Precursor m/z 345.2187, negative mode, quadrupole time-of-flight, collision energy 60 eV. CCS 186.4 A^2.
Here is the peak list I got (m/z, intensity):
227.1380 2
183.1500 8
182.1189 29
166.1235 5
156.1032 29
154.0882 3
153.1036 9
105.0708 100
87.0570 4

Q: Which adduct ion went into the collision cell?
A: [M-H]-
Q: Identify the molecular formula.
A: C20H30N2O3
Q: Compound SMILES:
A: Cc1ccccc1CCNC(=O)C(C)N1CCCC(CCC(=O)O)C1
